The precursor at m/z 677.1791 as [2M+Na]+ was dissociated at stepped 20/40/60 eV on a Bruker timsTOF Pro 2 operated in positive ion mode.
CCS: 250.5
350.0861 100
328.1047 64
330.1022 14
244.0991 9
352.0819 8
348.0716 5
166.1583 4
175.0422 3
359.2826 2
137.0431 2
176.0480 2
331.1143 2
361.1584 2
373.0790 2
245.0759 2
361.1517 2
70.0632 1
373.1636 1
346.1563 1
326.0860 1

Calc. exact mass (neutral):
327.0963
State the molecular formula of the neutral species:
C15H21NO3S2
Molecular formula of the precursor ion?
C30H42N2NaO6S4+
Q: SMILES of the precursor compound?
O=C(CC1CCCS(=O)(=O)C1)N1CCCC1c1cccs1
